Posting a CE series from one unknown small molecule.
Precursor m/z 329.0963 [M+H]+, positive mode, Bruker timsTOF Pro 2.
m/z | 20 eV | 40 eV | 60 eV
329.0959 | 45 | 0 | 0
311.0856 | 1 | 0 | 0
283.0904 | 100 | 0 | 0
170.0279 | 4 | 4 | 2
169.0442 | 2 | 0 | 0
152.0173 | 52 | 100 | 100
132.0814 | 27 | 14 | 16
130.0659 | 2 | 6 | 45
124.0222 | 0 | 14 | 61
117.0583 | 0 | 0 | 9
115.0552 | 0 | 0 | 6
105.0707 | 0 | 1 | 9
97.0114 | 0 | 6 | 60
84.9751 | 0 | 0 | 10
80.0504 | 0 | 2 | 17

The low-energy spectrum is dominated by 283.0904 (C16H15N2OS+), the high-energy spectrum by 152.0173 (C7H6NOS+).
Give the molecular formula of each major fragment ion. 283.0904 C16H15N2OS+; 152.0173 C7H6NOS+; 132.0814 C9H10N+; 130.0659 C9H8N+; 124.0222 C6H6NS+. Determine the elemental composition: C17H16N2O3S. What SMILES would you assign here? O=C(O)C1Cc2ccccc2CN1C(=O)c1csc(C2CC2)n1.
